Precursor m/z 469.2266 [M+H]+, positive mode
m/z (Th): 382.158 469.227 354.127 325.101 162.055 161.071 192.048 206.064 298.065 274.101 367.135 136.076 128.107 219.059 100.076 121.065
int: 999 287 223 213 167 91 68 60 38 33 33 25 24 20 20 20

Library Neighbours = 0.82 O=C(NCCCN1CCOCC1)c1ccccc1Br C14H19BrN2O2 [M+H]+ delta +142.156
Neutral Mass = 468.2195
Candidate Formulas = C25H32N4O3S (-0.4 ppm), C19H34ClF5N2O3 (+3.2 ppm), C18H34F5N2O4P (+3.6 ppm); 98 CHNOPSFCl formulas within 5 ppm
Formula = C25H32N4O3S
Precursor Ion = C25H33N4O3S+
Fragments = 382.158 C21H24N3O2S+, 354.127 C19H20N3O2S+, 325.101 C18H17N2O2S+, 298.065 C15H12N3O2S+, 274.101 C14H16N3OS+
Neutral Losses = C4H9NO (morpholine) to 382.158
Diagnostic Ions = 100.076 = methylene-morpholinium
Smiles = COc1ccc(-n2c(NCCCN3CCOCC3)nc3sc4c(c3c2=O)CCCCC4)cc1
Instrument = Orbitrap ID-X, MSn scans merged into one pseudo-MS2
Collision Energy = merged NCE 20/30/40/60
